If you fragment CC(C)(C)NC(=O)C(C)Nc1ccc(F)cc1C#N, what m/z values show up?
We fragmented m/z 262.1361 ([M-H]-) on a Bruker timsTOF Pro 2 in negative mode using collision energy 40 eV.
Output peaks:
135.036 | 100; 120.025 | 25;
161.052 | 20; 174.024 | 18;
141.046 | 16; 110.042 | 8;
115.031 | 7; 163.068 | 6;
148.044 | 5; 134.041 | 5;
88.019 | 4
